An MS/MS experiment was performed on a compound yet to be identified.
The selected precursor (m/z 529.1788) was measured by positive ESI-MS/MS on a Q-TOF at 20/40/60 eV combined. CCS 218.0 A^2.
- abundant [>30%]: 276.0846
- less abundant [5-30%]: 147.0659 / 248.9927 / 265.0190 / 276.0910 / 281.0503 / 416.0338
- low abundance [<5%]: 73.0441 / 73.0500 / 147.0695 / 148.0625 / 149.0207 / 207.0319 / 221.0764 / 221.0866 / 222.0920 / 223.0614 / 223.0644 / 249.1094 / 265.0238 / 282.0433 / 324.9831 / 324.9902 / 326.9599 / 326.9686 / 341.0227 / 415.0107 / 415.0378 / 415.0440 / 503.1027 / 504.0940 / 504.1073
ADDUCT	[2M+Na]+
FORMULA	C12H15NO5
SMILES	Cc1ccoc1C(=O)N1CCOCC1CC(=O)O
